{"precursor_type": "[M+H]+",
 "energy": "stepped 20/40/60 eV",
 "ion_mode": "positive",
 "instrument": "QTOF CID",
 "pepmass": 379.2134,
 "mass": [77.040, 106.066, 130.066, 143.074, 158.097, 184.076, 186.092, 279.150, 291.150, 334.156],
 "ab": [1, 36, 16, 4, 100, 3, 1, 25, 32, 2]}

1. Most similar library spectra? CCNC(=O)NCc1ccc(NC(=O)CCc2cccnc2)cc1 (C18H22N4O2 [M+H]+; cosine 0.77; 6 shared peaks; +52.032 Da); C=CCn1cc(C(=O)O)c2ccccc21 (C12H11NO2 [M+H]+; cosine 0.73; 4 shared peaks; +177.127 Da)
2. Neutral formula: C22H26N4O2
3. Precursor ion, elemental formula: C22H27N4O2+
4. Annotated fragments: 291.150 C19H19N2O+, 279.150 C18H19N2O+, 158.097 C11H12N+, 130.066 C9H8N+, 106.066 C7H8N+
5. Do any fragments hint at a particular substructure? 130.066 = indolylmethyl (quinolinium)
6. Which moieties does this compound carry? amide, urea, benzene ring, indole
7. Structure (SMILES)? CCNC(=O)NCc1ccc(NC(=O)Cc2cn(CC)c3ccccc23)cc1
